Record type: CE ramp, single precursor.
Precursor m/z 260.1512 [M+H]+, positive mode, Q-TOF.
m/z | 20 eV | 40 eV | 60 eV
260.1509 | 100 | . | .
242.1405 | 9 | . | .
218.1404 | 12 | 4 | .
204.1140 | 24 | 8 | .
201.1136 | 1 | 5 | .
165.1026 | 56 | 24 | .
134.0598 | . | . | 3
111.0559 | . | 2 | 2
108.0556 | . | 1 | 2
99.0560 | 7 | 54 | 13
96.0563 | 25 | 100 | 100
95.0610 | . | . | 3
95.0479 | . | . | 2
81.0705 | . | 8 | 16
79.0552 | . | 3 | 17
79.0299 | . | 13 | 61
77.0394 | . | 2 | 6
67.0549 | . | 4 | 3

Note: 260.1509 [C13H18N5O+] is the top peak at low CE, replaced by 96.0563 [C4H6N3+] once the energy is high.
Fragments	218.1404 C11H16N5+, 165.1026 C9H13N2O+, 99.0560 C4H7N2O+, 96.0563 C4H6N3+, 81.0705 C6H9+, 79.0552 C6H7+, 79.0299 C4H3N2+
Formula	C13H17N5O
Smiles	Cc1nnc(CC2CCC(Nc3ncccn3)C2)o1
